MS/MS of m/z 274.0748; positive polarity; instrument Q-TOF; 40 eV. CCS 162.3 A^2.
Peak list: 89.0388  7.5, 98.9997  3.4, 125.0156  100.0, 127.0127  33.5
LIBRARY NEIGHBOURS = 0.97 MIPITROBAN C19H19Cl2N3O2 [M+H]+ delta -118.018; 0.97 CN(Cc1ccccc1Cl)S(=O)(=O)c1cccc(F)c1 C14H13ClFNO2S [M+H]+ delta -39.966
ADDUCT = [M+H]+
CANDIDATE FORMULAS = C6H14Cl2FN7 (+1.3 ppm), C14H12ClN3O (+2.3 ppm), C12H11N5OS (-3.3 ppm), C7H9ClFN9 (+8.0 ppm); 32 CHNOPSFCl formulas within 10 ppm
FORMULA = C14H12ClN3O
FRAGMENTS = 125.0156 C7H6Cl+, 89.0388 C7H5+
GROUPS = nitrile, benzene ring, aryl chloride
SMILES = Cc1nn(Cc2ccc(Cl)cc2)c(=O)c(C#N)c1C
NAME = 2-[(4-chlorophenyl)methyl]-5,6-dimethyl-3-oxo-2,3-dihydropyridazine-4-carbonitrile
